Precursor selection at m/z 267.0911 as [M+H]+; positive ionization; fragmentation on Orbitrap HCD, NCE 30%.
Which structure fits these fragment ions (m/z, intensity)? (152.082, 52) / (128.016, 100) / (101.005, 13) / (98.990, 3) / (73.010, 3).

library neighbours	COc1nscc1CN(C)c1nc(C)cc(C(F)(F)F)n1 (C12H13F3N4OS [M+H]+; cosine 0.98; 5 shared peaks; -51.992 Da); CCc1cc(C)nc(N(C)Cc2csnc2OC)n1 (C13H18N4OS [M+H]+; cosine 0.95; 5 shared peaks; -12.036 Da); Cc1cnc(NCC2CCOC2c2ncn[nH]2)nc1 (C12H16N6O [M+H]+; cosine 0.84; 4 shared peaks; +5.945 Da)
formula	C11H14N4O2S
fragments	152.082 C7H10N3O+; 128.016 C5H6NOS+; 98.990 C4H3OS+
name	(2-{[(3-methoxy-1,2-thiazol-4-yl)methyl](methyl)amino}pyrimidin-4-yl)methanol
smiles	COc1nscc1CN(C)c1nccc(CO)n1
